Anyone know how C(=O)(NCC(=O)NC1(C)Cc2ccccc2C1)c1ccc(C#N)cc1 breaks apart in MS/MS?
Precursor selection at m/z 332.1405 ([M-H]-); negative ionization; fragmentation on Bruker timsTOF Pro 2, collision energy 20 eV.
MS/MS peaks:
99.021 | 7; 102.036 | 3; 159.056 | 9; 185.035 | 5;
202.062 | 100; 229.098 | 2; 332.141 | 84
Ion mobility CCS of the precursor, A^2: 185.8
